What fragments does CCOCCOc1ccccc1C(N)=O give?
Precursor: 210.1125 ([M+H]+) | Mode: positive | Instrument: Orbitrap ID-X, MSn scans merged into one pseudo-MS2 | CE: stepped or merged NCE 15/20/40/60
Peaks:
149.0599; 1.000 / 65.0386; 0.959 / 121.0285; 0.663 / 121.0648; 0.499 / 45.0335; 0.312 / 91.0542; 0.275 / 47.0128; 0.267 / 93.0335; 0.130
